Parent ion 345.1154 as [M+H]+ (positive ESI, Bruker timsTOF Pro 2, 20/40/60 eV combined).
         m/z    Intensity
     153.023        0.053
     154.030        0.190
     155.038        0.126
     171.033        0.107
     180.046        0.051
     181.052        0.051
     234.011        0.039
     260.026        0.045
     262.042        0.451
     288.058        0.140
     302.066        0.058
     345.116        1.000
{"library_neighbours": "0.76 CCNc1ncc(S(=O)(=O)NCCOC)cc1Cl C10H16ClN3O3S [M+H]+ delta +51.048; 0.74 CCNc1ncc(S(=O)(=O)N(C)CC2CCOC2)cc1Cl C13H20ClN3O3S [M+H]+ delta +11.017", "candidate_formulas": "C14H21ClN4O2S (+2.2 ppm), C11H20Cl2F2N6 (-3.9 ppm), C13H20ClF3N2O3 (-9.7 ppm); 86 CHNOPSFCl formulas within 10 ppm", "formula": "C14H21ClN4O2S", "fragments": "288.058 C11H15ClN3O2S+, 262.042 C9H13ClN3O2S+, 155.038 C7H8ClN2+", "groups": "tertiary amine, sulfonamide, pyridine, piperazine, aryl chloride", "smiles": "CCNc1ncc(S(=O)(=O)N2CCN(C3CC3)CC2)cc1Cl"}
